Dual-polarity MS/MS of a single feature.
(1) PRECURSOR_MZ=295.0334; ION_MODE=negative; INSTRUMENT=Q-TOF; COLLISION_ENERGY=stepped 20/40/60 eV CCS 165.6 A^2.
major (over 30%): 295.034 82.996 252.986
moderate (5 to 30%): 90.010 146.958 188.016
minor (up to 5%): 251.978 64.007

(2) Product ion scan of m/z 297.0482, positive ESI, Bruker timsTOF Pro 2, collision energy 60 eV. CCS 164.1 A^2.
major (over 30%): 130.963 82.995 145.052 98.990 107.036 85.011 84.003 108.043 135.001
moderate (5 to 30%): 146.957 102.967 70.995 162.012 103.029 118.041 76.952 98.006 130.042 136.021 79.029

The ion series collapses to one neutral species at 296.0407 from 295.0334 as [M-H]-; 296.0409 from 297.0482 as [M+H]+.
MolecularFormula: C11H12N4O2S2
What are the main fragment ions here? from the [M-H]- precursor, 252.986 C8H5N4O2S2-, 146.958 C4H3O2S2-, 90.010 C4N3-, 82.996 C4H3S-
Candidate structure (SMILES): CC(C)n1cc(C#N)c(NS(=O)(=O)c2cccs2)n1
